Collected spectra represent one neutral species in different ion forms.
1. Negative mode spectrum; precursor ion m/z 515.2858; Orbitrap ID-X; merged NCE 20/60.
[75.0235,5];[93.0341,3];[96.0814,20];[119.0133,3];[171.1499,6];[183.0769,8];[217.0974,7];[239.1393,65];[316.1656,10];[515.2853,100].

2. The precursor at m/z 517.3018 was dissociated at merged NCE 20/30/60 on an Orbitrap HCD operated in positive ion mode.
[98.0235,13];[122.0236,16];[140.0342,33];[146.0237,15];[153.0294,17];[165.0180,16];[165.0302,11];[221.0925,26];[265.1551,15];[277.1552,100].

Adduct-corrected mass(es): 516.2931 from 515.2858 as [M-H]-; 516.2945 from 517.3018 as [M+H]+.
- Provide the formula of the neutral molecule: C27H40N4O6
- What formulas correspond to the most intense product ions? from the [M-H]- precursor, 316.1656 C17H22N3O3-; 239.1393 C12H19N2O3-; 217.0974 C12H13N2O2-; 183.0769 C8H11N2O3-; 96.0814 C6H10N-
- Assigned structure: CCCCN1C(=O)C(=CC=CC2C(=O)N(CCCC)C(=O)N(CCCC)C2=O)C(=O)N(CCCC)C1=O
- Give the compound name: DiBAC4(3)
